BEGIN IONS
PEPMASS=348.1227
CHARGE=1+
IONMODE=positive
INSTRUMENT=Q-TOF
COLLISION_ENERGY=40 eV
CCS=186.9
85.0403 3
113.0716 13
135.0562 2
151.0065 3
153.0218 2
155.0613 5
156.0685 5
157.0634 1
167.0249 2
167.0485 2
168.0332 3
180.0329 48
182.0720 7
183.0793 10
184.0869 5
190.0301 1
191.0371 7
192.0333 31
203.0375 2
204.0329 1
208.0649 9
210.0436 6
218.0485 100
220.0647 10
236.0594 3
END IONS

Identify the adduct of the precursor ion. [M+H]+
Neutral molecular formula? C16H18ClN5O2
Give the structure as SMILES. CCn1cc(OC2CN(c3nc(C)c(C#N)cc3Cl)CC2O)cn1
